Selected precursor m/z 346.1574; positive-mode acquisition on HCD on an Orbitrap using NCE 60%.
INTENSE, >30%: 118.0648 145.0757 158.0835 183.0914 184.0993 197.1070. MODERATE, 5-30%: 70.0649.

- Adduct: [M+H]+
- Formulas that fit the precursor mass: C12H26Cl2FN5O (+0.8 ppm), C18H23N3O2S (-2.8 ppm), C11H28N3O5PS (+4.0 ppm), C16H22F3N3S (+4.3 ppm), C11H23N9S2 (-4.8 ppm); 31 CHNOPSFCl formulas within 5 ppm
- Provide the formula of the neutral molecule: C18H23N3O2S
- Which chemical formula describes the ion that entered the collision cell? C18H24N3O2S+
- Formula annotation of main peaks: 197.1070 C13H13N2+, 184.0993 C12H12N2+, 183.0914 C12H11N2+, 158.0835 C10H10N2+, 145.0757 C9H9N2+, 70.0649 C4H8N+
- Resolved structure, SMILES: O=S(=O)(CCC1CC1)N1CCCC1c1ncc(-c2ccccc2)[nH]1
